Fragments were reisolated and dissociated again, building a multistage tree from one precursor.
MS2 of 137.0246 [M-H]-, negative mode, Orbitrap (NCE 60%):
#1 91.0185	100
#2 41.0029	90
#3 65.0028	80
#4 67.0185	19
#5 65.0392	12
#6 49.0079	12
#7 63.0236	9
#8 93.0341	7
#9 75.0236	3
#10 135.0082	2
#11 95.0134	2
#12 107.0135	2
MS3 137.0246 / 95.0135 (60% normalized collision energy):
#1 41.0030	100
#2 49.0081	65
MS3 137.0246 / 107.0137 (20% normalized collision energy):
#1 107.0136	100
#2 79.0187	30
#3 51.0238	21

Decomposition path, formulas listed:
C7H5O3-, minus C2H2O gives C5H3O2-
C7H5O3-, minus CH2O gives C6H3O2-
1. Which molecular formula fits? C7H6O3
2. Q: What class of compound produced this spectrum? Organic oxygen compounds > Organooxygen compounds > Carbonyl compounds
3. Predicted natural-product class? Shikimates and Phenylpropanoids / Phenolic acids (C6-C1)
4. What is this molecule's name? 2,4-DIHYDROXYBENZALDEHYDE
5. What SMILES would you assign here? O=Cc1ccc(O)cc1O
6. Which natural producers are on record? Morus macroura, Morus alba, Cassia grandis and others
